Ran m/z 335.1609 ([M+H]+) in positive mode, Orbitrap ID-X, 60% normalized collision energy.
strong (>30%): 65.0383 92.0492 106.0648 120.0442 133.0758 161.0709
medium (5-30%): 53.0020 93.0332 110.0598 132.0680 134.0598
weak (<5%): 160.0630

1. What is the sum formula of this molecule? C18H18N6O
2. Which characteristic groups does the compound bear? amide, benzene ring, pyrimidine
3. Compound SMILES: Cc1ncc(C(=O)Nc2ccc(Cn3cncn3)cc2)c(C2CC2)n1
